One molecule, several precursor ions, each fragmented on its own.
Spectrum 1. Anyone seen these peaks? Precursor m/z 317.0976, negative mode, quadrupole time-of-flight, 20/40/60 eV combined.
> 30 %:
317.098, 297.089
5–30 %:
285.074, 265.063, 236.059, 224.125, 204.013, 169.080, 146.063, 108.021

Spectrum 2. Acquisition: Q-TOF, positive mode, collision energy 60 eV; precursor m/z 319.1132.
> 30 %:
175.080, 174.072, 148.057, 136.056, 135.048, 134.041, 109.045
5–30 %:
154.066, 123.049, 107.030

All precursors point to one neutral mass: 318.1049 from 317.0976 as [M-H]-; 318.1059 from 319.1132 as [M+H]+.
formula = C13H19FN2O4S
fragments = from the [M-H]- precursor, 285.074 C12H14FN2O3S-
smiles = C1(CO)CC(OC)CN1c1ccc(S(=O)(=O)NC)cc1F
